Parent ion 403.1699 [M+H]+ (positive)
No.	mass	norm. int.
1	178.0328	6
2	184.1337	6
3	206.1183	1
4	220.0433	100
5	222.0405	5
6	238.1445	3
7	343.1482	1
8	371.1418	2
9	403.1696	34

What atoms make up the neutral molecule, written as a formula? C21H26N2O4S
Main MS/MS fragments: 220.0433 C11H10NO2S+, 184.1337 C10H18NO2+, 178.0328 C9H8NOS+
Structure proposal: O=C(OC)C1CC2CCCCC2N1C(=O)CCN1C(=O)CSc2ccccc21
MS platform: Bruker timsTOF Pro 2
CE: 20 eV
CCS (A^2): 196.1
